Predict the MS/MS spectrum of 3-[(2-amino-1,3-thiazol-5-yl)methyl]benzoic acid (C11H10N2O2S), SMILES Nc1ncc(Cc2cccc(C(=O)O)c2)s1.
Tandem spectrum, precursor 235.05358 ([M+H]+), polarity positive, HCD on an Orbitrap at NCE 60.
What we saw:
mz <- c(147.02603, 135.04370, 130.06470, 113.01641, 107.04878, 105.04431, 103.05381, 95.04878, 91.05383, 89.03826, 86.00548, 79.05383, 77.03830, 65.03823, 59.98996, 54.03358)
intensity <- c(7, 100, 14, 22, 32, 7, 12, 33, 19, 12, 16, 38, 5, 6, 5, 6)
